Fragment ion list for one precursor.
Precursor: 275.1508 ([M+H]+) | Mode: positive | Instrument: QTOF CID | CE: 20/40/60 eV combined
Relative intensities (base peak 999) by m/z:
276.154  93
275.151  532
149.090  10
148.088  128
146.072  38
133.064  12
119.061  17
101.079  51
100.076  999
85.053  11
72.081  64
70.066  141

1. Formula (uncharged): C14H18N4O2
2. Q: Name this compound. 4-methyl-N-(6-methyl-1H-indazol-5-yl)morpholine-2-carboxamide
3. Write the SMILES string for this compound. Cc1cc2[nH]ncc2cc1NC(=O)C1CN(C)CCO1
